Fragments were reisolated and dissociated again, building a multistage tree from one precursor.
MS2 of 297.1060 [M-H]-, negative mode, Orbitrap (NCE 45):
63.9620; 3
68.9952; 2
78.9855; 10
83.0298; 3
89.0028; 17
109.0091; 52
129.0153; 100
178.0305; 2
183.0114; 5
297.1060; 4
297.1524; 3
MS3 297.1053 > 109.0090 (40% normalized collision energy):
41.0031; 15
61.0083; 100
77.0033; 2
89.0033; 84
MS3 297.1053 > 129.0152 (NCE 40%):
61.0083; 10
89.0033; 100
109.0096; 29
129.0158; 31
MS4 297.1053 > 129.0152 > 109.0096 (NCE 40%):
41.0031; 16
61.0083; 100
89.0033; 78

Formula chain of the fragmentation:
C14H15F2N2O3- -(C8H13FN2O2)-> C6H2FO-
C14H15F2N2O3- -(C8H12N2O2)-> C6H3F2O- -(FH)-> C6H2FO-
1. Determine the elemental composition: C14H16F2N2O3
2. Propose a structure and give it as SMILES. c1(F)c(O)ccc(F)c1C(=O)NC(C)CN1CCCC1=O
